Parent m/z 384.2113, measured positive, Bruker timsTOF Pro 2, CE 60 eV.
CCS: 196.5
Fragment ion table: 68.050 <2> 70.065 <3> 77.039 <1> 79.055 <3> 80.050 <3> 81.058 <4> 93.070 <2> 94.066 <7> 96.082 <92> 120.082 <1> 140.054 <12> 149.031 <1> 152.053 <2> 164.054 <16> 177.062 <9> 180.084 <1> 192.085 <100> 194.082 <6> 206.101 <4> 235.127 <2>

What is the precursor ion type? [M+H]+. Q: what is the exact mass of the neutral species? 383.2031. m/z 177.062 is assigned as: C10H11NS+. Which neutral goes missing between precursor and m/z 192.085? C11H16N2O. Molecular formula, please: C22H29N3OS. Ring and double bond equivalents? 10. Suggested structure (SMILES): Cc1cccc(C)c1NC(=O)CN1CCC(c2nc3c(s2)CCCC3)CC1.
